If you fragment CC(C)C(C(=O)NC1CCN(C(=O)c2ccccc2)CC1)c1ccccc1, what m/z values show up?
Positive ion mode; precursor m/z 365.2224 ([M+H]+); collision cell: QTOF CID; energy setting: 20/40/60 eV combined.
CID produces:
        mass       Height
     205.134          100
     105.035           74
      91.055           70
     365.223           54
     188.108           32
     133.102           31
      77.040           19
     105.071            4
      84.082            3
CCS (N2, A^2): 191.2
